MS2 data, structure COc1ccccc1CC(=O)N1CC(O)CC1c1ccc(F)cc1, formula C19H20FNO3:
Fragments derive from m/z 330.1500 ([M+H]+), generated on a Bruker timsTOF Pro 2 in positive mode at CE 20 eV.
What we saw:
86.060 → 5 C4H8NO+
121.065 → 43 C8H9O+
147.061 → 3 C10H8F+
149.061 → 2
164.088 → 73 C10H11FN+
182.098 → 7 C10H13FNO+
208.098 → 12 C11H14NO3+
296.121 → 4 C19H17FO2+
312.140 → 15 C19H19FNO2+
330.151 → 100 C19H21FNO3+
CCS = 173.9
